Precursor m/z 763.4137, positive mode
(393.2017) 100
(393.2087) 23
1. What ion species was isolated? [2M+Na]+
2. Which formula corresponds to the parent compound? C19H26N6O2
3. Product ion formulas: 393.2017 C19H26N6NaO2+
4. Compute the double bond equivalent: 10
5. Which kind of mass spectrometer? Bruker timsTOF Pro 2
6. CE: 40 eV
7. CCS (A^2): 285.7
